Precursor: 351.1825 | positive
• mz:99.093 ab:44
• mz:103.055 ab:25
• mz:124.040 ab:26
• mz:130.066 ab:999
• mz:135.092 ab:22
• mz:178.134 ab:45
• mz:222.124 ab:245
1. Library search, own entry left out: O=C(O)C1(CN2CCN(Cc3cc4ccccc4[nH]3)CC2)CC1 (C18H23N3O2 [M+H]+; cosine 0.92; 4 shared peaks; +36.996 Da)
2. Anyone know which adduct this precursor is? [M+H]+
3. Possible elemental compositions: C20H22N4O2 (+2.7 ppm), C15H22F4N4O (+6.4 ppm), C18H32Cl2O2 (-7.7 ppm), C17H23F5N2 (-8.3 ppm); 44 CHNOPSFCl formulas within 10 ppm
4. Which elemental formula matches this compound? C20H22N4O2
5. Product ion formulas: 222.124 C11H16N3O2+, 178.134 C10H16N3+, 130.066 C9H8N+
6. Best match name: 2-({4-[(1H-indol-2-yl)methyl]piperazin-1-yl}methyl)pyridine-3-carboxylic acid
7. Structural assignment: O=C(O)c1cccnc1CN1CCN(Cc2cc3ccccc3[nH]2)CC1
8. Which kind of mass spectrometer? Bruker timsTOF Pro 2
9. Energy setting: 40 eV
10. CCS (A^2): 192.4
